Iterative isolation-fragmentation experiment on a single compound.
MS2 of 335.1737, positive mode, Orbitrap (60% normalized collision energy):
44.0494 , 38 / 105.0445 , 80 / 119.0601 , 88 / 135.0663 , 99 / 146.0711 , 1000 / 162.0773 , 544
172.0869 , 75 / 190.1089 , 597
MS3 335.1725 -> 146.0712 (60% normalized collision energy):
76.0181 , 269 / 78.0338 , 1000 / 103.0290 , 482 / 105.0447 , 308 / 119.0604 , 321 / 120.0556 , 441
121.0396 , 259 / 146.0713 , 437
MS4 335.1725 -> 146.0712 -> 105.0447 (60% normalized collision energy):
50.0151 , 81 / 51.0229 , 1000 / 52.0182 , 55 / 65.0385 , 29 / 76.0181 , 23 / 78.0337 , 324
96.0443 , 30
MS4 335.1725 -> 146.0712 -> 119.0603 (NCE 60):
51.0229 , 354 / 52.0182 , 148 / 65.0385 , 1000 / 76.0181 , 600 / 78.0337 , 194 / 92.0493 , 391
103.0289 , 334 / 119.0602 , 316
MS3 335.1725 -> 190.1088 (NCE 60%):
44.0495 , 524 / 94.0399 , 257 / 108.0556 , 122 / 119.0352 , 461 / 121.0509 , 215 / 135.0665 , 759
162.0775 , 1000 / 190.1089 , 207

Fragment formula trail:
C17H19N8+ -(C9H11N5)-> C8H8N3+ -(C2H3N)-> C6H5N2+
C17H19N8+ -(C9H11N5)-> C8H8N3+ -(CHN)-> C7H7N2+
C17H19N8+ -(C8H7N3)-> C9H12N5+
adduct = [M+H]+
formula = C17H18N8
smiles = C1CN(c2ncnc3c2ncn3CC)CCN1c1ncccc1C#N
